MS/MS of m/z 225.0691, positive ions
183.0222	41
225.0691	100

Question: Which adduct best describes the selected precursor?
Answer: [M+H]+
Question: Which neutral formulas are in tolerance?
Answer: C10H12N2O2S (-0.6 ppm), C9H14ClFO3 (+1.2 ppm), C8H6F2N6 (-1.7 ppm), C18H8 (-3.5 ppm); 8 CHNOPSFCl formulas within 5 ppm
Question: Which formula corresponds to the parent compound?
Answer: C10H12N2O2S
Question: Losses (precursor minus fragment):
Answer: C3H6 (propene) to 183.0222
Question: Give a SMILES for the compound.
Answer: c12cc(C(=O)O)sc1n(C)nc2C(C)C
Question: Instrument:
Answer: Orbitrap ID-X
Question: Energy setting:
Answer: NCE 20
